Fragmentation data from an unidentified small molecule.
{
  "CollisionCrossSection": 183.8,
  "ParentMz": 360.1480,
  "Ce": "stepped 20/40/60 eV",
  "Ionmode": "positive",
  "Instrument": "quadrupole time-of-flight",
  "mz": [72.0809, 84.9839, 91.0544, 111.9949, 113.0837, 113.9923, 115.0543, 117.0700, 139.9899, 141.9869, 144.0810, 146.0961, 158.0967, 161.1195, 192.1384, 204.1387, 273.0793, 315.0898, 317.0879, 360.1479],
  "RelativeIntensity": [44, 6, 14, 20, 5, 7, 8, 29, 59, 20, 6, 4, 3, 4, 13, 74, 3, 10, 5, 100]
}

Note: [M+H]+ assumed; M = 360.1480 - 1.0073 = 359.1407 Da.
69 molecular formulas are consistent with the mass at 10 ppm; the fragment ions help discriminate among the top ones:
C15H23FN3O4P -0.8 ppm, 90%
C16H23ClFN3O3 -1.3 ppm, 90%
C19H22ClN3O2 +1.9 ppm, 90%
C18H22N3O3P +2.4 ppm, 90%
Tie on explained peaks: C19H22ClN3O2 vs C18H22N3O3P. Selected C19H22ClN3O2 at +1.9 ppm, RDBE 10.
Fragment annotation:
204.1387 C13H18NO+, loss of C6H5ClN2O
139.9899 C6H3ClNO+, loss of C13H20N2O
117.0700 C9H9+, loss of C10H14ClN3O2
111.9949 C5H3ClN+, loss of C14H20N2O2
72.0809 C4H10N+, loss of C15H13ClN2O2
We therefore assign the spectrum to CCN1CCOC(CNC(=O)c2ccncc2Cl)C1c1ccccc1, a compound of formula C19H22ClN3O2.
